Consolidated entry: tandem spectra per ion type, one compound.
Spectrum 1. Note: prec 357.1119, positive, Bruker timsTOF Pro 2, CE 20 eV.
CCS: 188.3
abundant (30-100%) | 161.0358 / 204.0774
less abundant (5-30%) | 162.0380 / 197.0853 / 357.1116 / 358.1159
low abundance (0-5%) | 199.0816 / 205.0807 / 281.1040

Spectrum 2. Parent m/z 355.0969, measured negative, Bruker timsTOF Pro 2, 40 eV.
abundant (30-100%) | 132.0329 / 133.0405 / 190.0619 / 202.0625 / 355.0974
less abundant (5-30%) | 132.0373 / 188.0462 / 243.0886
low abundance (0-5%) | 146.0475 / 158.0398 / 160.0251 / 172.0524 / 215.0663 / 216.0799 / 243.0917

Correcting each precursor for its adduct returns 356.1046 from 357.1119 as [M+H]+; 356.1042 from 355.0969 as [M-H]-.
FORMULA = C18H17ClN4O2
FRAGMENTS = from the [M-H]- precursor, 243.0886 C12H11N4O2-, 202.0625 C10H8N3O2-, 190.0619 C9H8N3O2-, 188.0462 C9H6N3O2-, 133.0405 C7H5N2O-
SMILES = C1CN(C(=O)c2ccc3[nH]c(=O)[nH]c3c2)CC(c2ccccc2Cl)N1
